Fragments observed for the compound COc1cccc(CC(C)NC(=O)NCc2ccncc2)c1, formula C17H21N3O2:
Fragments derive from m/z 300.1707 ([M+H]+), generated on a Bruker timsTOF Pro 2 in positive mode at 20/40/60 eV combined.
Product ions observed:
"MZ","Rel. Int.","label"
"80.050","13","C5H6N+"
"93.057","28","C6H7N+"
"107.061","12","C6H7N2+"
"121.065","34","C8H9O+"
"135.056","88","C7H7N2O+"
"149.097","24","C10H13O+"
"166.123","7","C10H16NO+"
"300.171","100","C17H22N3O2+"
